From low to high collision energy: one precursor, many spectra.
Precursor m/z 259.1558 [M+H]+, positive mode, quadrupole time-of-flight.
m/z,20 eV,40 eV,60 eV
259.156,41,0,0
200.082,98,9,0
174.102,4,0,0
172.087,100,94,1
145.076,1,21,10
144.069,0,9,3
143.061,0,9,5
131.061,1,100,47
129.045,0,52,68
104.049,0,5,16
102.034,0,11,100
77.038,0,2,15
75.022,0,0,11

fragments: 200.082 C11H10N3O+, 172.087 C10H10N3+, 131.061 C8H7N2+, 129.045 C8H5N2+, 77.038 C6H5+
formula: C14H18N4O
smiles: c1cccc2ncc(N(C)CC(=O)NC(C)C)nc12
name: 2-[methyl(quinoxalin-2-yl)amino]-N-(propan-2-yl)acetamide
